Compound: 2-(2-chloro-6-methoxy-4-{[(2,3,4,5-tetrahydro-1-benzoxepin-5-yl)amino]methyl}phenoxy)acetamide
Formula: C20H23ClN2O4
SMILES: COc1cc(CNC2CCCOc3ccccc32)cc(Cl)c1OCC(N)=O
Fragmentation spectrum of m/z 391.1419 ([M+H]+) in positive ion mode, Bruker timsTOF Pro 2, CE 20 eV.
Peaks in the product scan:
91.056 = 4 C7H7+
147.082 = 100 C10H11O+
171.021 = 3 C8H8ClO2+
228.043 = 45 C10H11ClNO3+
245.070 = 9 C10H14ClN2O3+
